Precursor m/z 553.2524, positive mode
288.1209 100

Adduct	[2M+Na]+
Neutral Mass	265.1314
Formula	C14H19NO4
Precursor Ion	C28H38N2NaO8+
Instrument	Bruker timsTOF Pro 2
Collision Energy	stepped 20/40/60 eV
Ccs	222.3
